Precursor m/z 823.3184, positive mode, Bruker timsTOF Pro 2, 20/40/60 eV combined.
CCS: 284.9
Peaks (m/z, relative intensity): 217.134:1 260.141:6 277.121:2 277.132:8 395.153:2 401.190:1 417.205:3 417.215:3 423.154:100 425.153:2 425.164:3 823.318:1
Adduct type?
[2M+Na]+
Anyone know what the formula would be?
C22H20N6O2
Calculated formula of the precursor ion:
C44H40N12NaO4+
Main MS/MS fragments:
423.154 C22H20N6NaO2+; 277.132 C16H18N2NaO+
Structure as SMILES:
O=C(NC1CCCN(C(=O)c2cnc3[nH]nnc3c2)C1)c1ccc2ccccc2c1
